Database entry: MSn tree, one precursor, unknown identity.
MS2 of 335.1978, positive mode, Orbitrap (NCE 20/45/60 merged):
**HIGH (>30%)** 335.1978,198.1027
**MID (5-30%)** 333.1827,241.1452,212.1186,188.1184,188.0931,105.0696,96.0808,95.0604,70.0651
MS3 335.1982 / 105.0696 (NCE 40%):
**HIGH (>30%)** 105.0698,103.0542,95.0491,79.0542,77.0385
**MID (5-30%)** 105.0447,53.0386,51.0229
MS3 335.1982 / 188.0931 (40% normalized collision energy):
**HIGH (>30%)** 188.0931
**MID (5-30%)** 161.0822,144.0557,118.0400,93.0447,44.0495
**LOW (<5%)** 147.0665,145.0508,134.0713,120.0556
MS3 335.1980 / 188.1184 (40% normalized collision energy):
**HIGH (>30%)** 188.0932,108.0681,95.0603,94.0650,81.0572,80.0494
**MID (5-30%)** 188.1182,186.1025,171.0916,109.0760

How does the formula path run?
C19H23N6+, minus C8H9N3 gives C11H14N3+
Fragmented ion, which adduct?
[M+H]+
Which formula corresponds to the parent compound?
C19H22N6
Output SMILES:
Cc1ccnc(CN2CCC(c3nc(-c4ccccc4)n[nH]3)CC2)n1
